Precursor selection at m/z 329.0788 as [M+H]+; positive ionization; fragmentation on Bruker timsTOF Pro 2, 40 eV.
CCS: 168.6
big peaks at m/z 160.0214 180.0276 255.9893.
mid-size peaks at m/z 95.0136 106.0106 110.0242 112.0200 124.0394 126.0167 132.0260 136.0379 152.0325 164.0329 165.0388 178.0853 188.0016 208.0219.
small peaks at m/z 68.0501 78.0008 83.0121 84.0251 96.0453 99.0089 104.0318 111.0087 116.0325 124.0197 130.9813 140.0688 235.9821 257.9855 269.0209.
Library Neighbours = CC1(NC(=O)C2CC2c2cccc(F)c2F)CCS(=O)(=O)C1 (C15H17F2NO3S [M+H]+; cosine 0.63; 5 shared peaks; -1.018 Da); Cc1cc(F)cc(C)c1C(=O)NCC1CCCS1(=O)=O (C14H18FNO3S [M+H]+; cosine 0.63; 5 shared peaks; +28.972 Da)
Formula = C11H15F3N2O4S
Fragments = 255.9893 C7H5F3NO4S+, 152.0325 C5H5F3NO+, 136.0379 C5H5F3N+
Smiles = CCCN(CC(F)(F)F)C(=O)c1ccc(S(=O)(=O)NC)o1
Name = 5-(methylsulfamoyl)-N-propyl-N-(2,2,2-trifluoroethyl)furan-2-carboxamide
